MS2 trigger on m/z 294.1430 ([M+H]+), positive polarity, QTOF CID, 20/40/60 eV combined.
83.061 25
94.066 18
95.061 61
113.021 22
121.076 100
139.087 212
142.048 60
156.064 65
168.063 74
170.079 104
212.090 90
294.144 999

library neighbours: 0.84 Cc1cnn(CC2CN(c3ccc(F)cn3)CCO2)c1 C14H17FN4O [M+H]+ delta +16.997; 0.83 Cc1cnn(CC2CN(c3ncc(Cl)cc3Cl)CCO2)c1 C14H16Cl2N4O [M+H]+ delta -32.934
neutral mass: 293.1351
formula: C12H18F3N3O2
fragments: 212.090 C8H13F3NO2+; 170.079 C6H11F3NO+; 168.063 C6H9F3NO+; 139.087 C7H11N2O+; 121.076 C7H9N2+
groups: alcohol, tertiary amine, morpholine, pyrazole, trifluoromethyl
smiles: Cc1cnn(CC2CN(CC(O)C(F)(F)F)CCO2)c1
